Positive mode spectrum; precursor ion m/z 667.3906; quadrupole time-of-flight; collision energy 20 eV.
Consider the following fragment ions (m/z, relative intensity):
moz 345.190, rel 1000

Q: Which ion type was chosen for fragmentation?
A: [2M+Na]+
Q: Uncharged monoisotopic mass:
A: 322.2005
Q: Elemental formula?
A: C16H26N4O3
Q: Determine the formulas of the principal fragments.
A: 345.190 C16H26N4NaO3+
